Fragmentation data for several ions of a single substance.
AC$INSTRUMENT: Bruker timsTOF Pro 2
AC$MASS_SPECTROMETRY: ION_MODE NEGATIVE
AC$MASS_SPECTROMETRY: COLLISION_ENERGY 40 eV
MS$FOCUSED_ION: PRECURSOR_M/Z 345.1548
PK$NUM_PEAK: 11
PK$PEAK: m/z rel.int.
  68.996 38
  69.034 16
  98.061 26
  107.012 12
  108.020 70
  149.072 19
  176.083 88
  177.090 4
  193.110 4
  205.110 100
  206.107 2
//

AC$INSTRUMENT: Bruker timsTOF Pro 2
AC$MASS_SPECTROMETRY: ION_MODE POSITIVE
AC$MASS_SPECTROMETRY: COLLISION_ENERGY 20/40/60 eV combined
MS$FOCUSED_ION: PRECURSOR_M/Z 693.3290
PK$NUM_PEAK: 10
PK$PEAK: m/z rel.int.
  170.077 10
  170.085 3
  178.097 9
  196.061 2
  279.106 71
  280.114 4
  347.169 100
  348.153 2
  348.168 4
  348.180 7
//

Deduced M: 346.1621 from 345.1548 as [M-H]-; 346.1609 from 693.3290 as [2M+H]+.
FORMULA	C15H21F3N4O2
FRAGMENTS	from the [M-H]- precursor, 205.110 C10H13N4O-; 176.083 C9H10N3O-; 108.020 C4H2N3O-; 98.061 C5H8NO-; 68.996 CF3-
SMILES	C1CN(C(=O)Nc2cnn(C(C)C3CC3)c2)CCC1(O)C(F)(F)F
